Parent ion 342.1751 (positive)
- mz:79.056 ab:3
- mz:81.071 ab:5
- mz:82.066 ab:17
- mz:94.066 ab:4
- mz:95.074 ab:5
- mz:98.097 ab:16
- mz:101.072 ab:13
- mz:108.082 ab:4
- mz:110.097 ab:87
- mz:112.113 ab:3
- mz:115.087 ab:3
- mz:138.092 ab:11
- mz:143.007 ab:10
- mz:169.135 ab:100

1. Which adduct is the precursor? [M+H]+
2. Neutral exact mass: 341.1670
3. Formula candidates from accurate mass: C17H25ClFN3O (+2.4 ppm), C17H28ClN3S (-4.2 ppm), C20H21F2N3 (-7.4 ppm); 38 CHNOPSFCl formulas within 10 ppm
4. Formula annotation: C17H25ClFN3O
5. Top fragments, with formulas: 169.135 C9H17N2O+; 143.007 C7H5ClF+; 138.092 C8H12NO+; 110.097 C7H12N+; 101.072 C4H9N2O+; 98.097 C6H12N+; 95.074 C6H9N+; 82.066 C5H8N+
6. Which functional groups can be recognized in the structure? amide, tertiary amine, benzene ring, piperidine, aryl fluoride, aryl chloride
7. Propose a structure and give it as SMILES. CNC(=O)CN1CCC(CN(C)Cc2cc(F)ccc2Cl)CC1
8. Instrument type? Bruker timsTOF Pro 2
9. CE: 60 eV
10. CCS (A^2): 171.6
